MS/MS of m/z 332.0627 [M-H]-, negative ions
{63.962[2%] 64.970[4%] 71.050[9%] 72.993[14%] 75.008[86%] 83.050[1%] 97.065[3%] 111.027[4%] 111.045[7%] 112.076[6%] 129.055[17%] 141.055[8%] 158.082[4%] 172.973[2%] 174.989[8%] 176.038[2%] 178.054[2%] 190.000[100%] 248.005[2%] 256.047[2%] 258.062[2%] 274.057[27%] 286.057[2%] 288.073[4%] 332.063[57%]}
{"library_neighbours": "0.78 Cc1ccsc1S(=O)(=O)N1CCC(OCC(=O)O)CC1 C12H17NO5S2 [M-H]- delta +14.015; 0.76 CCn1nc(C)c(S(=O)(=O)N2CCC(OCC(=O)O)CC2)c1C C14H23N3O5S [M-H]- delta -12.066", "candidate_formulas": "C15H18Cl2FNO2 (+0.3 ppm), C12H6F3N9 (+0.5 ppm), C13H19NO5S2 (-1.5 ppm), C11H13F2N5O3S (-2.2 ppm), C13H11N5O6 (-2.9 ppm); 36 CHNOPSFCl formulas within 5 ppm", "formula": "C13H19NO5S2", "fragments": "274.057 C11H16NO3S2-, 190.000 C6H8NO2S2-, 174.989 C6H7O2S2-, 141.055 C7H9O3-, 129.055 C6H9O3-, 75.008 C2H3O3-, 72.993 C2HO3-, 71.050 C4H7O-", "groups": "carboxylic acid, sulfonamide, piperidine, thiophene", "smiles": "Cc1cc(S(=O)(=O)N2CCC(OCC(=O)O)CC2)c(C)s1", "instrument": "Orbitrap ID-X", "collision_energy": "NCE 30%"}
